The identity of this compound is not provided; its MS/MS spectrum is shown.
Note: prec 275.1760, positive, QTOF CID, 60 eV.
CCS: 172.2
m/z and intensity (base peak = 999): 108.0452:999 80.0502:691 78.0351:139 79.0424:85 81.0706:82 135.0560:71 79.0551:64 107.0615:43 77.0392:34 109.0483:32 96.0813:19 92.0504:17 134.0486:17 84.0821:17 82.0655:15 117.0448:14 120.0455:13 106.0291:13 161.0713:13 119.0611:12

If [M+H]+ is correct, the neutral compound is 275.1760 - 1.0073 = 274.1687 Da.
The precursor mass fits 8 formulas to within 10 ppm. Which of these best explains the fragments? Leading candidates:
C9H22N8S -0.3 ppm, 92%
C13H23FN2O3 -2.0 ppm, 47%
C16H22N2O2 +2.2 ppm, 99%
C11H23ClN6 +5.3 ppm, 87%
C9H19FN8O +7.8 ppm, 94%
Given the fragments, C16H22N2O2 is the most plausible formula (+2.2 ppm; RDBE 7).
Explained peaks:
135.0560 C7H7N2O+, loss of C9H16O
108.0452 C6H6NO+, loss of C10H17NO
107.0615 C6H7N2+, loss of C10H16O2
81.0706 C6H9+, loss of C10H14N2O2
80.0502 C5H6N+, loss of C11H17NO2
79.0551 C6H7+, loss of C10H16N2O2
79.0424 C5H5N+, loss of C11H18NO2
78.0351 C5H4N+, loss of C11H19NO2
77.0392 C6H5+, loss of C10H18N2O2
Identity: 7,7-dimethyl-9-(pyridine-3-carbonyl)-6-oxa-9-azaspiro[4.5]decane, C16H22N2O2, structure CC1(C)CN(C(=O)c2cccnc2)CC2(CCCC2)O1.
